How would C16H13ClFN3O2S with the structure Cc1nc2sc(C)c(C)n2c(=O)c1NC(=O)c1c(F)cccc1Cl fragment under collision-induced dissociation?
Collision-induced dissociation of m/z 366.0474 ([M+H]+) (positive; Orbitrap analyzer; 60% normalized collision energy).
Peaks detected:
DOMINANT, over 30% | 167.0637, 156.9850, 165.0481
INTERMEDIATE, 5 to 30% | 348.0368, 293.0315, 113.0166, 193.0430, 138.0371, 153.0480, 168.0012, 139.0324, 53.0385
